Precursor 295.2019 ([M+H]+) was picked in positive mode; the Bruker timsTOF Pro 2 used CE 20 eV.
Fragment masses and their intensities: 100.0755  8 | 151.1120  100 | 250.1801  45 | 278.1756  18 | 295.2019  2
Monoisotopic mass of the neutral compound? 294.1943. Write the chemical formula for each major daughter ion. 278.1756 C16H24NO3+, 250.1801 C15H24NO2+, 151.1120 C10H15O+, 100.0755 C5H10NO+. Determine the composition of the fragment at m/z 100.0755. C5H10NO+. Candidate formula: C16H26N2O3. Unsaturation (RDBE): 5. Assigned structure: COC1CC(C(N)=O)N(C(=O)C=C2CCC(C)(C)CC2)C1. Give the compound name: (2S,4S)-1-[2-(4,4-dimethylcyclohexylidene)acetyl]-4-methoxypyrrolidine-2-carboxamide.
